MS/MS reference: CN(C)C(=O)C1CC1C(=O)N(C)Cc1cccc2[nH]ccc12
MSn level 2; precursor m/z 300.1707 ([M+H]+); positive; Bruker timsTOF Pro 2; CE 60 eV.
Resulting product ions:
x=72.045 height=12
x=77.039 height=13
x=103.054 height=20
x=128.049 height=3
x=130.065 height=100
x=140.071 height=2
Ion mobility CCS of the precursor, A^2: 171.4
